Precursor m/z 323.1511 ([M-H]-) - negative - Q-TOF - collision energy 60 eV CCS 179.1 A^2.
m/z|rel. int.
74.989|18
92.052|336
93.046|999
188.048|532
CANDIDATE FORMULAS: C18H20N4O2 (-0.8 ppm), C9H22FN8O2P (-1.1 ppm), C10H22ClFN8O (-1.7 ppm), C17H25ClN2O2 (-6.4 ppm), C18H25FO2S (+7.5 ppm); 32 CHNOPSFCl formulas within 10 ppm
FORMULA: C18H20N4O2
SMILES: c1cccc(N2CCCC(N(C)C(=O)Nc3ccncc3)C2=O)c1
